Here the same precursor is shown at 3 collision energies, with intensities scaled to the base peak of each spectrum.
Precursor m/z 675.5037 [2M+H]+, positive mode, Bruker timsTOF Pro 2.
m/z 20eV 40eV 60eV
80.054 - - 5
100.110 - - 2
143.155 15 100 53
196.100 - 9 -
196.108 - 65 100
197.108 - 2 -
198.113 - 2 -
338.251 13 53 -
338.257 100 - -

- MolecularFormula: C17H31N5O2
- Resolved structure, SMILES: COCCn1nc(C)c(NC(=O)N2CCN(C)CC2C(C)C)c1C
